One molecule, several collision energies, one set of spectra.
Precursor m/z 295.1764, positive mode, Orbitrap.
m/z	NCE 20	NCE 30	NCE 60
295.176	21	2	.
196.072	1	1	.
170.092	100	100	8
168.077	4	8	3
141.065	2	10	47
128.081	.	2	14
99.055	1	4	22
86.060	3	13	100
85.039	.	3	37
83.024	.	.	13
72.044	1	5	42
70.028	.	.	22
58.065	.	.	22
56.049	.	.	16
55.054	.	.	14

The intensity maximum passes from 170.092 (C7H12N3O2+) at low energy to 86.060 (C4H8NO+) at high energy.
Adduct	[M+H]+
Fragments	170.092 C7H12N3O2+, 141.065 C6H9N2O2+, 128.081 C5H10N3O+, 99.055 C4H7N2O+, 86.060 C4H8NO+, 85.039 C3H5N2O+, 83.024 C3H3N2O+, 72.044 C3H6NO+
Formula	C14H22N4O3
Smiles	C1(CNC(=O)N2CCOC(c3nnc(C)o3)C2)CCCC1
